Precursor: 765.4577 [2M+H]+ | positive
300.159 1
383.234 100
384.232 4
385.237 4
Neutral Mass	382.2256
Formula	C23H30N2O3
Precursor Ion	C46H61N4O6+
Fragments	383.234 C23H31N2O3+
Groups	amide; methoxy; tertiary amine; benzene ring; piperidine; morpholine
Smiles	COc1ccc2cccc(CC(=O)N3CCC(N4CCOC(C)C4)CC3)c2c1
Name	2-(7-methoxynaphthalen-1-yl)-1-[4-(2-methylmorpholin-4-yl)piperidin-1-yl]ethan-1-one
Instrument	Bruker timsTOF Pro 2
Collision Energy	40 eV
Ccs	269.9
